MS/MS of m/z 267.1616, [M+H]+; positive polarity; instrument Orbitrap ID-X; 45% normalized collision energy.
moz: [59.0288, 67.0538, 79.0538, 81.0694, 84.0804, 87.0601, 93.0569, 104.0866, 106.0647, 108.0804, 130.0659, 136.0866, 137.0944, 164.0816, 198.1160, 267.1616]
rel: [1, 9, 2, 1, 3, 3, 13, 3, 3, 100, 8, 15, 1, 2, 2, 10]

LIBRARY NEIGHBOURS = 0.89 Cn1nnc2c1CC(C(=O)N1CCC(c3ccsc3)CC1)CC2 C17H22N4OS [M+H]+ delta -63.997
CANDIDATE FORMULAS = C13H19FN4O (+0.1 ppm), C13H27FS2 (+1.9 ppm), C15H23ClN2 (-2.5 ppm), C12H26O4S (-3.2 ppm), C16H18N4 (+4.4 ppm); 6 CHNOPSFCl formulas within 5 ppm
FORMULA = C13H19FN4O
FRAGMENTS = 136.0866 C7H10N3+; 130.0659 C6H9FNO+; 108.0804 C7H10N+; 106.0647 C7H8N+; 67.0538 C5H7+
SMILES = Cn1nnc2c1CC(C(=O)N1CCCC1CF)CC2
